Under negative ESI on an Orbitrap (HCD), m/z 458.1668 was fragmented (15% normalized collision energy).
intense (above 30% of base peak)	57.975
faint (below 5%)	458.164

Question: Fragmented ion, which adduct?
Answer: [M-H]-
Question: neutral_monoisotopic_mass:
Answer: 459.1740
Question: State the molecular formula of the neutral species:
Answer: C22H26FN5O3S
Question: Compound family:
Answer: Benzenoids > Benzene and substituted derivatives > Anilides
Question: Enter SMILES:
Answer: CC1CCN(C(=O)C2CCCN(C(=O)c3nnc(C(=O)Nc4ccc(F)cc4)s3)C2)CC1
